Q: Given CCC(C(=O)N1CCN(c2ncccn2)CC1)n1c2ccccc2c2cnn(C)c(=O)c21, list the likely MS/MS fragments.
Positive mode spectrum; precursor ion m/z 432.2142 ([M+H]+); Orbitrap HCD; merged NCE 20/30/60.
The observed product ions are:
- 173.021 | 8
- 198.066 | 3
- 199.074 | 20
- 200.081 | 2
- 212.082 | 4
- 240.113 | 100
- 268.108 | 70
- 278.090 | 6
- 432.217 | 3
